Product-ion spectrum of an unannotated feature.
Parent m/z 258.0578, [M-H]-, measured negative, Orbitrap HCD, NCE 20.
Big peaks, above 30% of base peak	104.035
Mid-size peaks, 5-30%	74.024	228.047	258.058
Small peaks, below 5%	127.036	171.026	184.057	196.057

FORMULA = C11H11F2NO4
SMILES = O=C(Cc1ccc(F)c(F)c1)NC(CO)C(=O)O
